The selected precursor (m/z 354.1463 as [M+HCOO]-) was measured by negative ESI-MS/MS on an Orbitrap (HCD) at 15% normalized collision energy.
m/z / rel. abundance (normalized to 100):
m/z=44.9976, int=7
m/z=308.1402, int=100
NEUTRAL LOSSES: CH2O2 (formic acid from the adduct) to 308.1402
FORMULA: C18H19N3O2
SMILES: CC(=O)Nc1ccc(C(=O)NCc2ccc(C3CC3)nc2)cc1
